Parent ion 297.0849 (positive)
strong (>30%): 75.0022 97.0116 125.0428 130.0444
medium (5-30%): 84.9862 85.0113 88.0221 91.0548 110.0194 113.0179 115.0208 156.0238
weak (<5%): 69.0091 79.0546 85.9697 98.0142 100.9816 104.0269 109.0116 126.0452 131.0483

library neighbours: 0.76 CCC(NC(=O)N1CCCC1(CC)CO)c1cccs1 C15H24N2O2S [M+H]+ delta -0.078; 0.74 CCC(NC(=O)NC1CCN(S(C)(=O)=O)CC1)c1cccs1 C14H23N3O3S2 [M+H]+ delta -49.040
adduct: [M+H]+
formula: C12H16N4OS2
precursor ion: C12H17N4OS2+
fragments: 130.0444 C4H8N3S+, 125.0428 C7H9S+, 113.0179 C4H5N2S+
rdbe: 7
groups: urea; thiophene
smiles: CCc1nnc(NC(=O)NC(C)(C)c2cccs2)s1
name: 3-(5-ethyl-1,3,4-thiadiazol-2-yl)-1-[2-(thiophen-2-yl)propan-2-yl]urea
instrument: Bruker timsTOF Pro 2
collision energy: 60 eV
ccs: 167.0
